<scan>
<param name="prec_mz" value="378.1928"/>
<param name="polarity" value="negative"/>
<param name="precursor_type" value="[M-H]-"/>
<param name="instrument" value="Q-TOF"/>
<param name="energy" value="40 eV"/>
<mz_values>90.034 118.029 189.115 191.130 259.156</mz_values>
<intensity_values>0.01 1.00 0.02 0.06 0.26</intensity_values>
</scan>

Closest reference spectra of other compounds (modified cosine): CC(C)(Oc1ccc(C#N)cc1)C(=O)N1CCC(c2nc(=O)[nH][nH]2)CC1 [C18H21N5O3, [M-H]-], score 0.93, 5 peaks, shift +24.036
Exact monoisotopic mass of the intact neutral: 379.2008
Predicted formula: C21H25N5O2
Give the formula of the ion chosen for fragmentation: C21H24N5O2-
Fragment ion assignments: 259.156 C14H19N4O-, 191.130 C10H15N4-, 118.029 C7H4NO-
In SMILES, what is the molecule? CC(C)(Oc1ccc(C#N)cc1)C(=O)N1CCCC(c2n[nH]c(C3CC3)n2)C1
Compound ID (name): 4-({1-[3-(5-cyclopropyl-1H-1,2,4-triazol-3-yl)piperidin-1-yl]-2-methyl-1-oxopropan-2-yl}oxy)benzonitrile
